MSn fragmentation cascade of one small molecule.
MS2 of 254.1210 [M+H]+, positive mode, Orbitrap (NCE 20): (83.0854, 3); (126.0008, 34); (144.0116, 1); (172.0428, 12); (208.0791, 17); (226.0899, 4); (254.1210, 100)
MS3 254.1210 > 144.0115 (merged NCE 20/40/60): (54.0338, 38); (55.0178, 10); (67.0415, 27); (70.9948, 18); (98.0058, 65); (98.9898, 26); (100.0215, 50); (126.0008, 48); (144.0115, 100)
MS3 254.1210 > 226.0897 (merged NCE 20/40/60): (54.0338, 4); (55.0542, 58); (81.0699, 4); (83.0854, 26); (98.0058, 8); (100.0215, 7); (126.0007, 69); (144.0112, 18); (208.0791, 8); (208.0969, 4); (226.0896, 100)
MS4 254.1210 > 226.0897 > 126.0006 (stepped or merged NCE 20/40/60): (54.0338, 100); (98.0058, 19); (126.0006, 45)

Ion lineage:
C13H20NO2S+ -(C8H14)-> C5H6NO2S+
C13H20NO2S+ -(C2H4)-> C11H16NO2S+ -(C6H12O)-> C5H4NOS+
1. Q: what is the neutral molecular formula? C13H19NO2S
2. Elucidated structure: CCOC(=O)c1c(C2CCCCC2)csc1N
3. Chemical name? ethyl 2-amino-4-cyclohexylthiophene-3-carboxylate
